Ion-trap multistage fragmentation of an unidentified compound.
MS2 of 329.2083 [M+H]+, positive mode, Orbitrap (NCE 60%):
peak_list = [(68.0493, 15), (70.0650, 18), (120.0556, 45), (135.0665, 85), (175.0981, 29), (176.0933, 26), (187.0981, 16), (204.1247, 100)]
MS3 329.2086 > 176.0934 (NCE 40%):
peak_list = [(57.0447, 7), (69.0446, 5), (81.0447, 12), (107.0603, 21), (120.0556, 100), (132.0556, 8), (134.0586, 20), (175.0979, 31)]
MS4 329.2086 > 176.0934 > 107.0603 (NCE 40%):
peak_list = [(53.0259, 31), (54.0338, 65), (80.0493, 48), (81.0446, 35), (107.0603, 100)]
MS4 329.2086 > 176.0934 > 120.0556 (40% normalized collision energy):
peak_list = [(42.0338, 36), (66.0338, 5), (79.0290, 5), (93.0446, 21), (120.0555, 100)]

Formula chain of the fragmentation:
C17H25N6O+ -(C9H15NO)-> C8H10N5+ -(C2H3N3)-> C6H7N2+
C17H25N6O+ -(C9H15NO)-> C8H10N5+ -(C2H4N2)-> C6H6N3+
Formula	C17H24N6O
Smiles	C1CC(Nc2ccc3nccn3n2)CN1C(=O)NC1CCCC1C
